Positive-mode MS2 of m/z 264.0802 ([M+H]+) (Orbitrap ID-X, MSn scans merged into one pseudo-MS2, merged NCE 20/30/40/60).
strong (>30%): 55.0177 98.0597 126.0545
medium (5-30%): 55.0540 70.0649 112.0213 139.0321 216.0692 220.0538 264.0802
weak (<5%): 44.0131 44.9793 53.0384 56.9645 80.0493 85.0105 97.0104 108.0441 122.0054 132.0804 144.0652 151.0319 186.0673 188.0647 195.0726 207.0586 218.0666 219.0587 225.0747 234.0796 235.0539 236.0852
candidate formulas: C12H13N3O2S (+0.3 ppm), C8H16ClF2NO4 (-2.5 ppm), C9H11F2N3O4 (+4.4 ppm); 14 CHNOPSFCl formulas within 5 ppm
formula: C12H13N3O2S
fragments: 98.0597 C5H8NO+, 70.0649 C4H8N+, 55.0177 C3H3O+
smiles: Cc1ccsc1-c1noc(C2CCC(=O)NC2)n1
